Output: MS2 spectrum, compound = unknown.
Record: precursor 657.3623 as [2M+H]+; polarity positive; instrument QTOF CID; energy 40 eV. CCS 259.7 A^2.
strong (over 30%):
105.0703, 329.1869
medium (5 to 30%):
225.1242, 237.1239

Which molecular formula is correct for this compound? C19H24N2O3. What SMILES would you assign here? Cc1ccc(CN2CC(C(=O)N3CC(O)(C4CC4)C3)CC2=O)cc1. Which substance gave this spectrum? 4-(3-cyclopropyl-3-hydroxyazetidine-1-carbonyl)-1-[(4-methylphenyl)methyl]pyrrolidin-2-one.
